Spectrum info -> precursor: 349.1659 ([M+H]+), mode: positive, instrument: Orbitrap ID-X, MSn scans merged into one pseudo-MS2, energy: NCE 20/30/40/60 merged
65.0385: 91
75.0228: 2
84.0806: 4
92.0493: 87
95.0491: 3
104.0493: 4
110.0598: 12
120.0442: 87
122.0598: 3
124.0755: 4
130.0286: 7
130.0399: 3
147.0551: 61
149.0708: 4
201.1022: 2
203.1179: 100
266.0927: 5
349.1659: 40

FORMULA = C20H20N4O2
FRAGMENTS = 203.1179 C12H15N2O+, 147.0551 C8H7N2O+, 120.0442 C7H6NO+, 92.0493 C6H6N+, 65.0385 C5H5+
DIAGNOSTIC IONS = 84.0806 = tetrahydropyridinium (piperidine type)
SMILES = c1(=O)c2ccccc2ncn1C1CCN(C(=O)c2cnccc2C)CC1
